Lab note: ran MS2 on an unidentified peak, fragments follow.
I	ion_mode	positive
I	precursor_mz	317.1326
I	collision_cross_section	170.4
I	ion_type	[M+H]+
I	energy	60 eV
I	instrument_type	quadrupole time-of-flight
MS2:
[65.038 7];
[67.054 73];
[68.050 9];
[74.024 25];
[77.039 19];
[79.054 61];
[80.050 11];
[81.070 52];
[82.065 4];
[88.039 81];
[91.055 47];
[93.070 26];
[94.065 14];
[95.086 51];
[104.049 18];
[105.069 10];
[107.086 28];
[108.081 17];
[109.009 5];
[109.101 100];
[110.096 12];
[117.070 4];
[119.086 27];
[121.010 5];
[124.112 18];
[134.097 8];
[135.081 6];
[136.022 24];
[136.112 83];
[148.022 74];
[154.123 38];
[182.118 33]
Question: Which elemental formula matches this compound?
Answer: C17H20N2O2S
Question: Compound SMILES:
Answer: O=C(O)C1CC2CCCCC2N1Cc1nc2ccccc2s1
